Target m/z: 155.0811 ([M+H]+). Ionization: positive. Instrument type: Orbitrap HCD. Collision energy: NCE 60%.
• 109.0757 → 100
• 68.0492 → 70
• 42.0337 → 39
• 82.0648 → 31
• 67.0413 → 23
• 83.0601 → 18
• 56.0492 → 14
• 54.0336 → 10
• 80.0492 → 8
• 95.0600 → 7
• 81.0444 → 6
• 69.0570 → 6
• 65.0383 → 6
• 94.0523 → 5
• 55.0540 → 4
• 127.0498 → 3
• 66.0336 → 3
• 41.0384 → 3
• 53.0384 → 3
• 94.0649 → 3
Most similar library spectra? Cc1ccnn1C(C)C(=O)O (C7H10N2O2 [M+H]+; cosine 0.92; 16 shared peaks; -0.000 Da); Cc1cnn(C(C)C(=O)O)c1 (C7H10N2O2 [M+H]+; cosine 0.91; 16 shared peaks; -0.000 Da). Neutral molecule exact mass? 154.0742. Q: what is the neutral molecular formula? C7H10N2O2. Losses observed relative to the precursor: CH2O2 (formic acid (or H2O + CO)) to 109.0757. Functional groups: carboxylic acid; pyrazole. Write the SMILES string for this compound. CC(C(=O)O)c1cnn(C)c1.
